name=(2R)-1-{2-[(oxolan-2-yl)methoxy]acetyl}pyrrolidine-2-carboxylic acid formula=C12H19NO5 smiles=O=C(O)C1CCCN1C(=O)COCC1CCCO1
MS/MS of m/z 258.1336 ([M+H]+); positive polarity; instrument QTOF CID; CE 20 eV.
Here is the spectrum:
85.0660; 373 | 115.0764; 377 | 128.0715; 381 | 143.0711; 37 | 156.0665; 57 | 174.0769; 514 | 212.1289; 368 | 258.1347; 999
CCS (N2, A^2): 155.6
